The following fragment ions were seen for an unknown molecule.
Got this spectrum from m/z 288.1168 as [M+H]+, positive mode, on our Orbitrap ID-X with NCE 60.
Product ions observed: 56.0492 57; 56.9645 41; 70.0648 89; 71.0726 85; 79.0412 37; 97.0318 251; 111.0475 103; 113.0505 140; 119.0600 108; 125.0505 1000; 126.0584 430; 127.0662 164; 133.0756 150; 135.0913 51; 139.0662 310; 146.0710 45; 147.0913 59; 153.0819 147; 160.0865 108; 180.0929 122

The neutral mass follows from [M+H]+ as 288.1168 - 1.0073 = 287.1095 Da.
Elemental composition C12H18FN3O2S (-3.0 ppm, RDBE 5), picked from 13 formulas within 5 ppm.
What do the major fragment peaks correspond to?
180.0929 C9H11FN3+, loss of C3H8O2S
160.0865 C9H10N3+, loss of C3H9FO2S
153.0819 C8H10FN2+, loss of C4H9NO2S
139.0662 C7H8FN2+, loss of C5H11NO2S
133.0756 C8H9N2+, loss of C4H10FNO2S
127.0662 C6H8FN2+, loss of C6H11NO2S
125.0505 C6H6FN2+, loss of C6H13NO2S
119.0600 C7H7N2+, loss of C5H12FNO2S
113.0505 C5H6FN2+, loss of C7H13NO2S
Confirmed: O=S(=O)(CC)N1CCN(c2ccncc2F)C(C)C1 (C12H18FN3O2S).
